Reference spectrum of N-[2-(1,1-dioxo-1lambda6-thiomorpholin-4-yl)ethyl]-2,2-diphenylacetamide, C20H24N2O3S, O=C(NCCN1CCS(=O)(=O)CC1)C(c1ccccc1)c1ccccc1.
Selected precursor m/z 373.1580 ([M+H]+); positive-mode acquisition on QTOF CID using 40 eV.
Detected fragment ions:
238.1233 58 C16H16NO+
167.0865 100 C13H11+
165.0707 5 C13H9+
162.0592 9 C6H12NO2S+
160.0764 3 C10H10NO+
152.0629 3
132.0817 9 C9H10N+
CCS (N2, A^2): 192.3
